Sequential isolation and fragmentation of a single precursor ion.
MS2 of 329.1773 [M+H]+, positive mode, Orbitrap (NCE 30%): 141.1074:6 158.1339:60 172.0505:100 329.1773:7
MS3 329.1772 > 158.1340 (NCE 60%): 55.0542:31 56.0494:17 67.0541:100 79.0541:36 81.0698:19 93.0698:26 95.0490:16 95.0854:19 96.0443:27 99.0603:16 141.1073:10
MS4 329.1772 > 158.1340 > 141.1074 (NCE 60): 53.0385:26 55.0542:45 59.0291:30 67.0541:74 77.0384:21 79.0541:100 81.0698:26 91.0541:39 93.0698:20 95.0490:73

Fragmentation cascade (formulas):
C18H22FN4O+ -(C9H5N3O)-> C9H17FN+ -(H3N)-> C9H14F+
Question: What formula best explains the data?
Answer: C18H21FN4O
Question: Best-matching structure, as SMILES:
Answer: c1(NC(=O)N2C3CCC2CC(CCF)C3)cc2ccccc2nn1
